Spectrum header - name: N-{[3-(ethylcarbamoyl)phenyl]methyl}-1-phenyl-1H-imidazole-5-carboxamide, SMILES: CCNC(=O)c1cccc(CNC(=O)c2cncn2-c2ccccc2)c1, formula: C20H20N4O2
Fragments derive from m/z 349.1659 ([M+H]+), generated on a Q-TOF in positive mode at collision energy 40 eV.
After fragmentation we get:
strong (>30%): 119.049 171.056 304.108
medium (5-30%): 91.054 145.076 204.082 206.097 232.099 233.107
weak (<5%): 231.092 247.088 261.103
Ion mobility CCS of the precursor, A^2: 184.9
